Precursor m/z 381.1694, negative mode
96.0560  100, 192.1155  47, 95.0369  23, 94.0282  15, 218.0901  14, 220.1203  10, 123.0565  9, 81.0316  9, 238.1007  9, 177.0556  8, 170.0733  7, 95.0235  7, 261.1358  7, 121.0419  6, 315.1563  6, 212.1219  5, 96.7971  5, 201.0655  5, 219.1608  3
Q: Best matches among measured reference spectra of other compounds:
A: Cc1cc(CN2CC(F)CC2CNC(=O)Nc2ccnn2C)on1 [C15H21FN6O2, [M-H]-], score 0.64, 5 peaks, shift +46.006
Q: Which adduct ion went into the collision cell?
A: [M+HCOO]-
Q: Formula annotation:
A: C15H21FN6O2
Q: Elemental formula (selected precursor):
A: C16H22FN6O4-
Q: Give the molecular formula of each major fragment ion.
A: 238.1007 C11H13FN3O2-, 220.1203 C10H14N5O-, 123.0565 C6H7N2O-, 96.0560 C4H6N3-, 94.0282 C5H4NO-
Q: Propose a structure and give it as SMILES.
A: Cc1cc(CN2CC(F)CC2CNC(=O)Nc2cnn(C)c2)on1
Q: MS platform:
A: Bruker timsTOF Pro 2
Q: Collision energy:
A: 40 eV
Q: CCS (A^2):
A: 198.6
